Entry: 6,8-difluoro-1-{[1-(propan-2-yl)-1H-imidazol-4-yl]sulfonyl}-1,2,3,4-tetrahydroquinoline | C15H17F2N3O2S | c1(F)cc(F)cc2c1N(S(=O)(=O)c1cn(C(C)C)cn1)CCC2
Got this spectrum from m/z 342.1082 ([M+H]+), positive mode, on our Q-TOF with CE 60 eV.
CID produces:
```text
127.036 2.5 C7H5F2+
148.057 8.9
153.040 4.8
154.047 9.9 C8H6F2N+
168.063 100.0 C9H8F2N+
```
Ion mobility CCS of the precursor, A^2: 175.8
